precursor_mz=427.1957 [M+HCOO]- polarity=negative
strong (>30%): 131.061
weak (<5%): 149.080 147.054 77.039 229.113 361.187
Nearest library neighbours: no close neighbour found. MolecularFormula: C19H25F3N4O. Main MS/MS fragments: 131.061 C8H7N2-. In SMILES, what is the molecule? Cn1c(C(C)(C)NC(=O)C2CCCN(CC(F)(F)F)C2)nc2ccccc21. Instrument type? Bruker timsTOF Pro 2. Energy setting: 60 eV. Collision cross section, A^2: 200.4.
